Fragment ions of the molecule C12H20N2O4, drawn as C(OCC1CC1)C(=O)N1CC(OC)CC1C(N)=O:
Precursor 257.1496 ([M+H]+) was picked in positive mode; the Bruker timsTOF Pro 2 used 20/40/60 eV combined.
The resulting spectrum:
| m/z | rel. int. | ion |
|---|---|---|
| 68.050 | 53 | C4H6N+ |
| 100.076 | 92 | C5H10NO+ |
| 112.075 | 4 | C6H10NO+ |
| 114.091 | 13 | C6H12NO+ |
| 123.042 | 5 |  |
| 130.086 | 14 | C6H12NO2+ |
| 136.076 | 4 | C8H10NO+ |
| 142.086 | 7 | C7H12NO2+ |
| 154.121 | 9 | C9H16NO+ |
| 158.082 | 100 | C7H12NO3+ |
| 186.082 | 9 |  |
| 189.063 | 4 |  |
| 212.130 | 12 |  |
CCS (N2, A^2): 156.0
